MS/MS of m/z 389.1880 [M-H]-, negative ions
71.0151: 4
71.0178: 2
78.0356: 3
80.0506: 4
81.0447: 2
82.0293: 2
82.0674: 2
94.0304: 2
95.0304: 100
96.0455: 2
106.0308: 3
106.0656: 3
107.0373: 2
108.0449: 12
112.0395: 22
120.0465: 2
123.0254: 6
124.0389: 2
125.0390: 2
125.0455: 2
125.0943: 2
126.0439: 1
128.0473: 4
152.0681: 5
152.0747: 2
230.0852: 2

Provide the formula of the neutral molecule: C21H27FN2O4
What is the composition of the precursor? C21H26FN2O4-
Putative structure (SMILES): O=C(O)C1CCC(C(=O)N2CCC(OCc3ccc(F)cc3)CC2)N1C1CC1
Putative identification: 1-cyclopropyl-5-{4-[(4-fluorophenyl)methoxy]piperidine-1-carbonyl}pyrrolidine-2-carboxylic acid
MS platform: Bruker timsTOF Pro 2
CE: 60 eV
Collision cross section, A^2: 198.8
